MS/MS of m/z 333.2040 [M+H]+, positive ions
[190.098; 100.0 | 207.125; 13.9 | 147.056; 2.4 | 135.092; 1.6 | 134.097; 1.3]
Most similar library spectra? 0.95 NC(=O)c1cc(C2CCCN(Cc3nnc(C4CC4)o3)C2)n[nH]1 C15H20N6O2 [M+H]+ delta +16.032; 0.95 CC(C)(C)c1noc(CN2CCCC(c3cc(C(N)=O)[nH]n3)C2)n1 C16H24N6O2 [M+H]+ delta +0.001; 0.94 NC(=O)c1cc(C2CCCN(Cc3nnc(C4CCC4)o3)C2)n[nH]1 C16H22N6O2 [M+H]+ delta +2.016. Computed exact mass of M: 332.1961. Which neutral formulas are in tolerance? C16H24N6O2 (+2.0 ppm), C14H29N4O3P (-3.0 ppm), C13H25F5N4 (-9.7 ppm); 27 CHNOPSFCl formulas within 10 ppm. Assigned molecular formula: C16H24N6O2. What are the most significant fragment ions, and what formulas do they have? 207.125 C10H15N4O+, 190.098 C10H12N3O+. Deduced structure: CC(C)(C)c1nnc(CN2CCCC(c3cc(C(N)=O)[nH]n3)C2)o1. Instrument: Bruker timsTOF Pro 2. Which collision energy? 40 eV. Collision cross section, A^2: 188.8.
